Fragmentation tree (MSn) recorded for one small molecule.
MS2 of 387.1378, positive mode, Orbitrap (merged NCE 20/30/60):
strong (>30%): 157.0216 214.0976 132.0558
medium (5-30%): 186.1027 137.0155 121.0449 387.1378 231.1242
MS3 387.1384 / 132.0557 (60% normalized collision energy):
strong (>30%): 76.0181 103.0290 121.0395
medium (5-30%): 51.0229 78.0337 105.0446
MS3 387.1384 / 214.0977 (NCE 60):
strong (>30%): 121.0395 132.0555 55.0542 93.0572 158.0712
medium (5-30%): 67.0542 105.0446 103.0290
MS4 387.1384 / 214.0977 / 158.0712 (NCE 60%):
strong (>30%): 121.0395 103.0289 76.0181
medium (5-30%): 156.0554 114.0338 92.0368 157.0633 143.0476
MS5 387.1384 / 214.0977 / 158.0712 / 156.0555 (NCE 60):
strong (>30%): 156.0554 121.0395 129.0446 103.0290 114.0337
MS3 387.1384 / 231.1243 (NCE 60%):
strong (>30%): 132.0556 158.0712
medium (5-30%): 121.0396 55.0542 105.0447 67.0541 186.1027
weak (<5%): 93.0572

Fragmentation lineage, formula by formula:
C20H21ClFN4O+, minus C13H15ClFNO gives C7H6N3+
C20H21ClFN4O+, minus C8H9ClFN gives C12H12N3O+, minus C3H4O gives C9H8N3+, minus H2 gives C9H6N3+
C20H21ClFN4O+, minus C8H6ClF gives C12H15N4O+
1. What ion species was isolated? [M+H]+
2. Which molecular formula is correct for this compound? C20H20ClFN4O
3. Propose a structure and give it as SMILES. CC(NC(=O)C1CCN(c2ccc(C#N)cn2)CC1)c1ccc(Cl)c(F)c1
